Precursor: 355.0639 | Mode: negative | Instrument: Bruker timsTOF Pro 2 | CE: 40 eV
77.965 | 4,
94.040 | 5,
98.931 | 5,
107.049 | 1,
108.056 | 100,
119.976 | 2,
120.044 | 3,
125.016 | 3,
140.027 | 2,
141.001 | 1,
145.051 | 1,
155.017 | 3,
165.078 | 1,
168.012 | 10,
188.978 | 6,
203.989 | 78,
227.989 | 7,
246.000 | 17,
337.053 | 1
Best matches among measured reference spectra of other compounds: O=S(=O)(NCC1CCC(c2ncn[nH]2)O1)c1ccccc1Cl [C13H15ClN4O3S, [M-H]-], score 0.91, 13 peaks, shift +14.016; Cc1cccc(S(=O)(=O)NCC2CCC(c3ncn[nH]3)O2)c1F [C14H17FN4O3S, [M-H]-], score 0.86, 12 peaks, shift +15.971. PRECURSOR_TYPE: [M-H]-. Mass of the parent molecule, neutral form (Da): 356.0710. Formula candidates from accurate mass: C14H17ClN4O3S (+0.5 ppm), C14H14ClF5N2O (-0.9 ppm), C13H14FN4O5P (+7.3 ppm), C18H8F4N4 (+7.5 ppm), C10H12F4N6O2S (+9.3 ppm); 140 CHNOPSFCl formulas within 10 ppm. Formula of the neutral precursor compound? C14H17ClN4O3S. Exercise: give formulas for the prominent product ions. 246.000 C9H9ClNO3S-; 203.989 C7H7ClNO2S-; 108.056 C5H6N3-. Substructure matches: sulfonamide; benzene ring; aryl chloride. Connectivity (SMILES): Cc1cccc(Cl)c1S(=O)(=O)NCC1CCC(c2ncn[nH]2)O1.
